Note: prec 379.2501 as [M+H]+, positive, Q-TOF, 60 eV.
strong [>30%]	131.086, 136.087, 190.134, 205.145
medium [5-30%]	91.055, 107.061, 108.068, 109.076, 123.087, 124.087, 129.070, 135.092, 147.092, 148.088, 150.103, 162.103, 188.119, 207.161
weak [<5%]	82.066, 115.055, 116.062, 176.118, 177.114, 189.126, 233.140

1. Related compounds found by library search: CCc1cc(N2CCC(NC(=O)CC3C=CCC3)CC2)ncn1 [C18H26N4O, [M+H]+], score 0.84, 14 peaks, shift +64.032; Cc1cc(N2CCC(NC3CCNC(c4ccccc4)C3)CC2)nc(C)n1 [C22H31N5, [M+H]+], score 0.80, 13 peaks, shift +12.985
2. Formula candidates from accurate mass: C21H35N2O2P (-2.1 ppm), C23H30N4O (+2.3 ppm), C19H35FO6 (+2.8 ppm); 30 CHNOPSFCl formulas within 10 ppm
3. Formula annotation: C23H30N4O
4. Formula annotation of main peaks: 205.145 C11H17N4+; 136.087 C7H10N3+; 131.086 C10H11+
5. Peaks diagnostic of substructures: 91.055 = benzyl/tropylium
6. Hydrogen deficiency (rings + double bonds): 11
7. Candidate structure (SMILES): Cc1cc(N2CCC(NC(=O)CC3CCCc4ccccc43)CC2)nc(C)n1
